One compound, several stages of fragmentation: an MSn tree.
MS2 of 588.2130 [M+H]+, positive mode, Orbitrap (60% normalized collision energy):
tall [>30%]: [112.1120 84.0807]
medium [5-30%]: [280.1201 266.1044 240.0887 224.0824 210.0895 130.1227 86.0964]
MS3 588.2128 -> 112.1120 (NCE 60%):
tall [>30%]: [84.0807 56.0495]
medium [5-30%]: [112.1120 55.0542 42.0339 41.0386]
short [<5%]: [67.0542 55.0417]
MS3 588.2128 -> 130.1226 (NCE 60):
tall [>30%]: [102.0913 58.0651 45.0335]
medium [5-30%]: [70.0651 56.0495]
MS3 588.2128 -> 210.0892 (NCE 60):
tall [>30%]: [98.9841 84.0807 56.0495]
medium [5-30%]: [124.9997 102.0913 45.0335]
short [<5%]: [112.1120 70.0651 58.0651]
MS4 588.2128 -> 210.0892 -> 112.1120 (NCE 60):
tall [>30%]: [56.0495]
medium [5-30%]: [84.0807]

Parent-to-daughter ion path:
C26H32FN7O6P+ -(C19H18FN6O6P)-> C7H14N+
C26H32FN7O6P+ -(C19H16FN6O5P)-> C7H16NO+
C26H32FN7O6P+ -(C19H15FN6O2)-> C7H17NO4P+ -(H3O4P)-> C7H14N+
Q: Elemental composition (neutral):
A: C26H31FN7O6P
Q: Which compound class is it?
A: Benzodiazines
Q: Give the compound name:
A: Barasertib
Q: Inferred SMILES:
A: CCN(CCCOc1ccc2c(Nc3cc(CC(=O)Nc4cccc(F)c4)[nH]n3)ncnc2c1)CCOP(=O)(O)O
